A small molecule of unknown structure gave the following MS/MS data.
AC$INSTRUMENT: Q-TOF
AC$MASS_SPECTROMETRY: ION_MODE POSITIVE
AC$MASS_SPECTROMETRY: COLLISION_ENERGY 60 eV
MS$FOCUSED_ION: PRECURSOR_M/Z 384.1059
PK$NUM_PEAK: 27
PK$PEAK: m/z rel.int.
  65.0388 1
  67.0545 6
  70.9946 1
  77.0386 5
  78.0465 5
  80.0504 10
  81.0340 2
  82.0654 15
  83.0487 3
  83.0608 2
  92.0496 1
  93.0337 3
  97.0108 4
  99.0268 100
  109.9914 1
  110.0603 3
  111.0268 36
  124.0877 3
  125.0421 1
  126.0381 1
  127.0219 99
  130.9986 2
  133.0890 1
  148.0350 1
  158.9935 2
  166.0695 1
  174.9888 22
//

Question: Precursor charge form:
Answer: [M+H]+
Question: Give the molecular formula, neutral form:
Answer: C16H21N3O4S2
Question: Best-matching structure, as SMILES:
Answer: n1c(C2CC2)noc1C1CCC(CNS(=O)(=O)c2cc(C)c(C)s2)O1
